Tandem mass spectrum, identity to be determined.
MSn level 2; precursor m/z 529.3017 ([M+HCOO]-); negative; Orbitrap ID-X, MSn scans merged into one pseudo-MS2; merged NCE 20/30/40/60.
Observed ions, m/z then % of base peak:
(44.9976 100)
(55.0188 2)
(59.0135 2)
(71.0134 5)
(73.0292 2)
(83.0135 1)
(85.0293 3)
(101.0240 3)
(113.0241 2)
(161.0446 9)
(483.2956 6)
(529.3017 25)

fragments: 483.2956 C26H43O8-, 161.0446 C6H9O5-, 71.0134 C3H3O2-, 44.9976 CHO2-
neutral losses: CH2O2 (formic acid from the adduct) to 483.2956
diagnostic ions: 113.0241 = hexuronic-acid or hexose ring fragment; 59.0135 = acetate or sugar cross-ring ion
formula: C26H44O8
smiles: CC1(C(O)CO)C=C2CCC3C(C)(C)C(OC4OC(CO)C(O)C(O)C4O)CCC3(C)C2CC1
name: Darutoside
reported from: Sigesbeckia orientalis
